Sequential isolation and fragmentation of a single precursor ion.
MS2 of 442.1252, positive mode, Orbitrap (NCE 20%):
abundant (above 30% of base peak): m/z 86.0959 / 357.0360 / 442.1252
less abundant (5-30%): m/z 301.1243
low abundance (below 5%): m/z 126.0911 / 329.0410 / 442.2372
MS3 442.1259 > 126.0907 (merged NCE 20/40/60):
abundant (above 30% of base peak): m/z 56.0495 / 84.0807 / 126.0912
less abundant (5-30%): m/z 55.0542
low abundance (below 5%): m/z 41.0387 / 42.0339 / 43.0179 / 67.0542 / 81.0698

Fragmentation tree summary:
C22H24N3O3S2+ -(C15H12N2O2S2)-> C7H12NO+
1. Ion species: [M+H]+
2. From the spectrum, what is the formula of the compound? C22H23N3O3S2
3. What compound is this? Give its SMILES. O=C(CSc1nc(-c2ccccc2)[nH]c1S(=O)(=O)c1ccccc1)N1CCCCC1
